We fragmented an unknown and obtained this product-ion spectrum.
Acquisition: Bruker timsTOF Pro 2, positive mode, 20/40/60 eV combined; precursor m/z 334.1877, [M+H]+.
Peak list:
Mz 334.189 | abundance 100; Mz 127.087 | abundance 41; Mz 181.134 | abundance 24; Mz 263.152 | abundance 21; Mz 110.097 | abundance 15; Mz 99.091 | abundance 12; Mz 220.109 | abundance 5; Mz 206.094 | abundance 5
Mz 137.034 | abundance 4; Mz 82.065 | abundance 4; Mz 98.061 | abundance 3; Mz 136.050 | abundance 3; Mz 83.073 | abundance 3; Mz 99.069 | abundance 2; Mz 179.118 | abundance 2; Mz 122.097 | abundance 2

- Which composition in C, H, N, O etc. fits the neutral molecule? C16H23N5O3
- Structural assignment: COc1cncc(C(=O)NC2CCN(C3CCN(C)C3=O)CC2)n1
